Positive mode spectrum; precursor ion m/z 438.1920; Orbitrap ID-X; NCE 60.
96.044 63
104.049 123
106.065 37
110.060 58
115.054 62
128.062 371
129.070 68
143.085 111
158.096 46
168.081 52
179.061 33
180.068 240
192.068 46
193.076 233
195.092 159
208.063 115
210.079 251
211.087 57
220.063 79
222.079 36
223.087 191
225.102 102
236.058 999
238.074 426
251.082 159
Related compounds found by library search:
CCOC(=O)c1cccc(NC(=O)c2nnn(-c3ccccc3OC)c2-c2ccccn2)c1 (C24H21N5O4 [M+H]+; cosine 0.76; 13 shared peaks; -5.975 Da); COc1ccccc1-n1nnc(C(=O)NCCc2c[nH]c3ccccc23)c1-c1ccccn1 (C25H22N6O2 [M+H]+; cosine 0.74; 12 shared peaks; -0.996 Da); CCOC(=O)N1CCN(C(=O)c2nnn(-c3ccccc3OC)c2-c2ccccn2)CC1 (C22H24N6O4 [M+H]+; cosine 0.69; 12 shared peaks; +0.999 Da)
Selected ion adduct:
[M+H]+
Possible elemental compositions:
C23H27ClF3N3 (+0.4 ppm), C18H24F5N5O2 (-0.7 ppm), C26H23N5O2 (-1.0 ppm), C21H23F4N5O (+1.9 ppm), C13H34Cl2N7O3P (+2.2 ppm); 75 CHNOPSFCl formulas within 5 ppm
What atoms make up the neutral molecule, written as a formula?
C26H23N5O2
Label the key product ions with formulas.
143.085 C11H11+, 129.070 C10H9+, 128.062 C10H8+, 115.054 C9H7+, 110.060 C6H8NO+
Structure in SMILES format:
COc1ccccc1-n1nnc(C(=O)N2CC=C(c3ccccc3)CC2)c1-c1ccccn1
